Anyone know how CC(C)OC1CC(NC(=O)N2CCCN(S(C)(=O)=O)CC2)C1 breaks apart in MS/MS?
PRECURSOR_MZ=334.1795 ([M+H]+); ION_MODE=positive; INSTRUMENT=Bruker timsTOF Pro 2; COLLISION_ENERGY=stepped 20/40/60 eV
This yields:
70.066 5 C4H8N+
99.093 13 C5H11N2+
101.108 23 C5H13N2+
126.080 6 C6H10N2O+
179.086 100
181.082 6
205.065 7 C7H13N2O3S+
334.180 21 C14H28N3O4S+
CCS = 170.5
